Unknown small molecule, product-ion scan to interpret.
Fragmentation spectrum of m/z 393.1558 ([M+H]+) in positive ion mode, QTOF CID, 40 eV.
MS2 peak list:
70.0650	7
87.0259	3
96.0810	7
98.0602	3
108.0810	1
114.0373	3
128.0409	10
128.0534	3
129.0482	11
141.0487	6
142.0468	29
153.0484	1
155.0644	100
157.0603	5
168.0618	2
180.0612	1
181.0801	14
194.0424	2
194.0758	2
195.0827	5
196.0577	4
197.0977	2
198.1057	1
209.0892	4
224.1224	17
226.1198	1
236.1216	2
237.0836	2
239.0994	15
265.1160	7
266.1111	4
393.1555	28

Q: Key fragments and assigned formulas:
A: 239.0994 C12H13F2N2O+; 142.0468 C7H6F2N+; 129.0482 C5H9N2S+; 96.0810 C6H10N+; 70.0650 C4H8N+
Q: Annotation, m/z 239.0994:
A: C12H13F2N2O+
Q: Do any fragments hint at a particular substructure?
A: 70.0650 = pyrrolinium (proline/pyrrolidine immonium)
Q: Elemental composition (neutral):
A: C19H22F2N4OS
Q: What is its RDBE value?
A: 10
Q: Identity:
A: 1-(2,6-difluorophenyl)-3-[4-(4,5-dimethyl-1,3-thiazol-2-yl)piperazin-1-yl]pyrrolidin-2-one
Q: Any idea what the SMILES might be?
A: Cc1nc(N2CCN(C3CCN(c4c(F)cccc4F)C3=O)CC2)sc1C
